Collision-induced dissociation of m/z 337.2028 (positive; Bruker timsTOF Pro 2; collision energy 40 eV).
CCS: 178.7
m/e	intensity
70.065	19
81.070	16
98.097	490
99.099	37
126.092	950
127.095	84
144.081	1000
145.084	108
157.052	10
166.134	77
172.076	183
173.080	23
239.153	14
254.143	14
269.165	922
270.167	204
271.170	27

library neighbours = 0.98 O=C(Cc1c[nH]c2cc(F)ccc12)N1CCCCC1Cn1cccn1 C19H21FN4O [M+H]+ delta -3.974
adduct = [M+H]+
candidate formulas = C20H24N4O (+1.5 ppm), C12H28N6O3S (+3.5 ppm), C19H29ClN2O (-3.9 ppm), C13H29N4O4P (+8.6 ppm), C20H29FOS (+9.5 ppm); 26 CHNOPSFCl formulas within 10 ppm
formula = C20H24N4O
precursor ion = C20H25N4O+
fragments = 269.165 C17H21N2O+; 172.076 C11H10NO+; 166.134 C9H16N3+; 144.081 C10H10N+; 126.092 C7H12NO+; 98.097 C6H12N+
smiles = Cc1ccc2c(CC(=O)N3CCCCC3Cn3cccn3)c[nH]c2c1
